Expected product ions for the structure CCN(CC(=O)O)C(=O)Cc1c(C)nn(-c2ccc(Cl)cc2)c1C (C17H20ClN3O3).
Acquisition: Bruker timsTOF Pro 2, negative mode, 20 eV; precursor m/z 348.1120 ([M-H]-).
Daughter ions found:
348.1144 5 C17H19ClN3O3-
304.1244 9 C16H19ClN3O-
245.0493 6 C13H10ClN2O-
102.0549 100 C4H8NO2-
CCS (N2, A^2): 194.2
